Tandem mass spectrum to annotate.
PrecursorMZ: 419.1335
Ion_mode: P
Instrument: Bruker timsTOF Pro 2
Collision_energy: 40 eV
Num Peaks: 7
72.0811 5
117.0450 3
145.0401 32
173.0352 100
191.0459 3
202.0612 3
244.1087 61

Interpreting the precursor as [M+H]+ gives M = 419.1335 - 1.0073, i.e. 418.1262 Da.
Mass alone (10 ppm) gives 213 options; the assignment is C20H17F3N4O3, error +2.3 ppm, RDBE 13.
Fragment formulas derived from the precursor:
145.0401 C8H5N2O+, loss of C12H13F3N2O2
72.0811 C4H10N+, loss of C16H8F3N3O3
Q: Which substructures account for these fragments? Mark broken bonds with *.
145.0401 *c1n[nH]c(=O)c2ccccc12
72.0811 *CN(*)CCC
Candidate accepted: CCCN(CC(=O)Nc1ccc(F)c(F)c1F)C(=O)c1n[nH]c(=O)c2ccccc12, C20H17F3N4O3.
